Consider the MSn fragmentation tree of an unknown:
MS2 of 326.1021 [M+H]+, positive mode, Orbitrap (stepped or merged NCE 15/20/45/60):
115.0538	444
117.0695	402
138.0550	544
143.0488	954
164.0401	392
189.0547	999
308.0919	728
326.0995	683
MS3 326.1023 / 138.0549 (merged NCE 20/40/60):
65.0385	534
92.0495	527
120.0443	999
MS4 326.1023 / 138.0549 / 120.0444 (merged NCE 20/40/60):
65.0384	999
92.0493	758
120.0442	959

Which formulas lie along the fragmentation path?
C18H16NO5+, minus C11H8O3 gives C7H8NO2+, minus H2O gives C7H6NO+
Top-ranked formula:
C18H15NO5
Assigned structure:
CC1(C(=O)Nc2ccccc2C(=O)O)Cc2ccccc2C(=O)O1
